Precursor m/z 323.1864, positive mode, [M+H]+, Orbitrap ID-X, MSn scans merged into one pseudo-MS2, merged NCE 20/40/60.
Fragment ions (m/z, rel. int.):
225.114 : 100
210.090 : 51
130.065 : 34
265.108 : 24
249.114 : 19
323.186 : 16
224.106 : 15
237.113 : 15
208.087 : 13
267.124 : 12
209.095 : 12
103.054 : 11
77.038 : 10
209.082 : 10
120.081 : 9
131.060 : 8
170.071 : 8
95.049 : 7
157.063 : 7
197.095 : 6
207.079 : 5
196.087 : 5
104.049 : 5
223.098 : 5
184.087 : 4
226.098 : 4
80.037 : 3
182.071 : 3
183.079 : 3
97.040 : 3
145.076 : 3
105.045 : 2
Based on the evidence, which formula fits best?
C19H22N4O
Which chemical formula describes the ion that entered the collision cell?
C19H23N4O+
In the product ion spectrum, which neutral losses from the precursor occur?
C4H8 (butene) to 267.124
Inferred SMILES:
Cc1c(-c2cccc(NC(=O)CC(C)(C)C)c2)nc2ncccn12
